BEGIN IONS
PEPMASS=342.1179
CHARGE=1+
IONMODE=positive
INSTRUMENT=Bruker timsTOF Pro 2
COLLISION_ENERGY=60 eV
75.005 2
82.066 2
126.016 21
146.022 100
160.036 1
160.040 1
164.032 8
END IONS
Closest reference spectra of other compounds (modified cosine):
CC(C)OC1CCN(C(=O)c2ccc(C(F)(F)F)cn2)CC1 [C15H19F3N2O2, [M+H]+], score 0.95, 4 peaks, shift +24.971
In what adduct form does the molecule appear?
[M+H]+
Determine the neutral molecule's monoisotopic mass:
341.1100
State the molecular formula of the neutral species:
C14H14F3N5O2
What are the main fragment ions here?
146.022 C6H3F3N+
Molecular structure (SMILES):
O=C(c1ccc(C(F)(F)F)cn1)N1CCC(O)(Cn2ccnn2)C1
Name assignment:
3-[(1H-1,2,3-triazol-1-yl)methyl]-1-[5-(trifluoromethyl)pyridine-2-carbonyl]pyrrolidin-3-ol
